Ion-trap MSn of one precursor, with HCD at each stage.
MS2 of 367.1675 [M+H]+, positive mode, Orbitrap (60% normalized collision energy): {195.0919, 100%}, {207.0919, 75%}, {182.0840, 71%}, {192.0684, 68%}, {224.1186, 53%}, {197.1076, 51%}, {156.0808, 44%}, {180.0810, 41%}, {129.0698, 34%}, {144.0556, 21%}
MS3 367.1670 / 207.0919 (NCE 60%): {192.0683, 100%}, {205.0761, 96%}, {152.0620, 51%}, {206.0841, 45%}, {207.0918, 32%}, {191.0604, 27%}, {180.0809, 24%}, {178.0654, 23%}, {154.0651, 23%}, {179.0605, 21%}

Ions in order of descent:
C22H19N6+, minus C8H8N4 gives C14H11N2+
What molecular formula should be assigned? C22H18N6
Q: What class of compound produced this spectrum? Benzene and substituted derivatives / Benzonitriles
Name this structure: Rilpivirine
Give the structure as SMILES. Cc1cc(C=CC#N)cc(C)c1Nc1ccnc(Nc2ccc(C#N)cc2)n1
